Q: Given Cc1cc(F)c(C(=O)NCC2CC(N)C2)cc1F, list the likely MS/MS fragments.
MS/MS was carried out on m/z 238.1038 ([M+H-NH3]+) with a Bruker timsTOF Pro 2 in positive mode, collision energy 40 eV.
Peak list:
moz = [155.031, 127.036, 101.020, 107.030, 67.055]
RelativeIntensity = [1.00, 0.46, 0.05, 0.04, 0.03]
label = ["C8H5F2O+", "C7H5F2+", "", "", "C5H7+"]
CCS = 147.7
